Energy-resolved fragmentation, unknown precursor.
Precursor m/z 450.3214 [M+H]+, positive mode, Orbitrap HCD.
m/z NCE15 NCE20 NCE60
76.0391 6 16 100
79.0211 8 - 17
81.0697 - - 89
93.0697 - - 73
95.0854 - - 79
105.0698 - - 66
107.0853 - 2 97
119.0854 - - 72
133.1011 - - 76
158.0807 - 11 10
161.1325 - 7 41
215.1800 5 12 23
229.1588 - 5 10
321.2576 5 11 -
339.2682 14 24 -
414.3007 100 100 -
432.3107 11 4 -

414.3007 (C26H40NO3+) is most intense at low collision energy but is overtaken by 76.0391 (C2H6NO2+) at high collision energy.
FRAGMENTS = 432.3107 C26H42NO4+, 414.3007 C26H40NO3+, 339.2682 C24H35O+, 321.2576 C24H33+, 215.1800 C16H23+, 161.1325 C12H17+, 158.0807 C7H12NO3+, 133.1011 C10H13+
FORMULA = C26H43NO5
CLASS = Steroids and steroid derivatives / Bile acids, alcohols and derivatives
NP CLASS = Terpenoids / Steroids
SMILES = CC(CCC(=O)NCC(=O)O)C1CCC2C3CCC4CC(O)CCC4(C)C3CC(O)C12C
NAME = Glycodeoxycholic acid
